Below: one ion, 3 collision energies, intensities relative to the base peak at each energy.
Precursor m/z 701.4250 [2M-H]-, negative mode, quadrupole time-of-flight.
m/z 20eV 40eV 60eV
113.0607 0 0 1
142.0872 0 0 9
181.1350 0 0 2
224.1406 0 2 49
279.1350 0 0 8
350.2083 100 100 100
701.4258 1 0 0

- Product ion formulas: 350.2083 C18H28N3O4-, 224.1406 C11H18N3O2-
- Anyone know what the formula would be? C18H29N3O4
- Any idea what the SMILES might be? O=C(O)C(CNC(=O)C1CCCN(C(=O)N2CCCC2)C1)CC1CC1
